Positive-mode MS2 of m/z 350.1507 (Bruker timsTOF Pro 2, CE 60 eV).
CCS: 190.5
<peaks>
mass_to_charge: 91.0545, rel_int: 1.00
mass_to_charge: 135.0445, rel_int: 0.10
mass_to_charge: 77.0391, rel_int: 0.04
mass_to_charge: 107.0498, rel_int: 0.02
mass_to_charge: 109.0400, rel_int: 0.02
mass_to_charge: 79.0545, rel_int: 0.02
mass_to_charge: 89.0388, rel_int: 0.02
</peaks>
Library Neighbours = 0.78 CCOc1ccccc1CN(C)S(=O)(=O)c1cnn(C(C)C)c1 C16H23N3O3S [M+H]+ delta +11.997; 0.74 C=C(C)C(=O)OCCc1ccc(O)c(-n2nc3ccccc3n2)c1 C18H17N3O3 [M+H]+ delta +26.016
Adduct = [M+H]+
Formula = C20H19N3O3
Smiles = Cc1c(C(=O)NCc2cccc(C(=O)O)c2)cnn1Cc1ccccc1
